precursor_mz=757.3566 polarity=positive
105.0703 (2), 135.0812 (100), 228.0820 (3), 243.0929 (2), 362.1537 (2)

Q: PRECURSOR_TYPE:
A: [2M+H]+
Q: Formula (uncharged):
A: C23H23FN2O2
Q: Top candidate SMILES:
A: COc1cc(CNCc2cccc(NC(=O)c3ccc(F)cc3)c2)ccc1C
Q: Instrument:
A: Bruker timsTOF Pro 2
Q: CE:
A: 60 eV
Q: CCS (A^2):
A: 275.8
